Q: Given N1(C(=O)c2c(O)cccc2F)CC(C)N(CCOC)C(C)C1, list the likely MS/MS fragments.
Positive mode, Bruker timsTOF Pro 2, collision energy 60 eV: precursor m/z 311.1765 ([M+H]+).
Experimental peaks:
m/z,Relative intensity
83.029,27
84.081,17
98.097,9
102.092,6
111.024,10
111.092,2
116.108,17
126.115,2
139.020,100
141.139,3
173.165,4
